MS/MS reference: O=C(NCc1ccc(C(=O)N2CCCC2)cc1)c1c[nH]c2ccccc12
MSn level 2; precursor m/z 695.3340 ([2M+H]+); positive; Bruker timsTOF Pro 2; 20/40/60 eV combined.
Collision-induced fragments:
- over 30%: 348.1715 [C21H22N3O2+]
- 5 to 30%: 188.1076 [C12H14NO+]
- up to 5%: 277.0971 [C17H13N2O2+]	160.1121 [C11H14N+]	144.0451 [C9H6NO+]	695.3319	231.1120 [C13H15N2O2+]	305.1652
Collision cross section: 277.2
